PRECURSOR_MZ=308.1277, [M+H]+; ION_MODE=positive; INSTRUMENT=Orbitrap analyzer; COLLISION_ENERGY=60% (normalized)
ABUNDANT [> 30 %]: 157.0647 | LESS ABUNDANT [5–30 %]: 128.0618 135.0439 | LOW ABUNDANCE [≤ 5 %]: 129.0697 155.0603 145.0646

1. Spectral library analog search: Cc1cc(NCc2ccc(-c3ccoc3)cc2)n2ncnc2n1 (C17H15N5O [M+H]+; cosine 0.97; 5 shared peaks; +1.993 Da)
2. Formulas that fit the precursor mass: C7H17F4N7S (+0.6 ppm), C19H17NO3 (-1.4 ppm), C13H18N5O2P (+2.0 ppm); 19 CHNOPSFCl formulas within 5 ppm
3. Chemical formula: C19H17NO3
4. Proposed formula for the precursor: C19H18NO3+
5. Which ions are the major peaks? 157.0647 C11H9O+, 135.0439 C8H7O2+, 129.0697 C10H9+, 128.0618 C10H8+
6. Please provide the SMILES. COc1ccc(C(=O)NCc2ccc(-c3ccoc3)cc2)cc1
